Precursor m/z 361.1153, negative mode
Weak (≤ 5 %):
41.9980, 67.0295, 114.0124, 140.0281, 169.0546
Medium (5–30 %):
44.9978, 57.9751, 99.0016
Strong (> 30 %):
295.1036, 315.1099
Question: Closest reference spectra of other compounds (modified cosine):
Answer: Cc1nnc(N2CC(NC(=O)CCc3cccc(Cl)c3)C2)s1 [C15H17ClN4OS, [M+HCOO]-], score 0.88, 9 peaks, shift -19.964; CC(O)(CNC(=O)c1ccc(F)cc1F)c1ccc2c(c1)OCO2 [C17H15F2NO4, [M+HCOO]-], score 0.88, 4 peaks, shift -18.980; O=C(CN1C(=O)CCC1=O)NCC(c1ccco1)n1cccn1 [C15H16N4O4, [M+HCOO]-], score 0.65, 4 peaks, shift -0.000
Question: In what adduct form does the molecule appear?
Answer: [M+HCOO]-
Question: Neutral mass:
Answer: 316.1169
Question: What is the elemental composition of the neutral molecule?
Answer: C13H18F2N4OS
Question: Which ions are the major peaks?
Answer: 315.1099 C13H17F2N4OS-; 295.1036 C13H16FN4OS-; 41.9980 CNO-
Question: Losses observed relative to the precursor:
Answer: CH2O2 (formic acid from the adduct) to 315.1099
Question: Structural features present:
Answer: amide
Question: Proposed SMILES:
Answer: Cc1nnc(N2CC(NC(=O)C3CCC(F)(F)CC3)C2)s1
Question: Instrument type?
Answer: Orbitrap ID-X
Question: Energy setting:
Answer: stepped or merged NCE 15/20/60
